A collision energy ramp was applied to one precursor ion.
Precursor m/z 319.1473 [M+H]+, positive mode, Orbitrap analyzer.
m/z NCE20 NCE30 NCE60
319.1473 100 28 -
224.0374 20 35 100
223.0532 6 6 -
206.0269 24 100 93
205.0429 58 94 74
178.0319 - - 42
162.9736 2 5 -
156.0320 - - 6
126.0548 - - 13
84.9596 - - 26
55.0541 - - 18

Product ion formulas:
206.0269 C10H8NO2S+; 205.0429 C10H9N2OS+; 178.0319 C9H8NOS+; 55.0541 C4H7+
What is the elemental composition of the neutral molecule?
C17H22N2O2S
Structural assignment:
Cc1sc2ccn(C)c(=O)c2c1C(=O)NC1CCCCCC1
Identity:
N-CYCLOHEPTYL-2,5-DIMETHYL-4-OXO-4H,5H-THIENO[3,2-C]PYRIDINE-3-CARBOXAMIDE
